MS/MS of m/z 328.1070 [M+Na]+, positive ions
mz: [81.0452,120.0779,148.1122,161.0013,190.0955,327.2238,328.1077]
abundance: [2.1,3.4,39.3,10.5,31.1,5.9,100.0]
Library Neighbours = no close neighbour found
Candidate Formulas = C15H16FN3O3 (+0.7 ppm), C12H17F2N3O4 (-3.1 ppm), C11H20F4NO2P (+3.3 ppm), C11H12FN9O (+9.5 ppm); 41 CHNOPSFCl formulas within 10 ppm
Formula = C15H16FN3O3
Fragments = 190.0955 C8H13N3NaO+, 161.0013 C7H3FNaO2+, 148.1122 C10H14N+
Rdbe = 9
Smiles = Fc1ccc(O)c(C(=O)N2CCCCC2c2nc(C)no2)c1
Name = 4-fluoro-2-[2-(3-methyl-1,2,4-oxadiazol-5-yl)piperidine-1-carbonyl]phenol
Instrument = Bruker timsTOF Pro 2
Collision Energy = stepped 20/40/60 eV
Ccs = 174.0
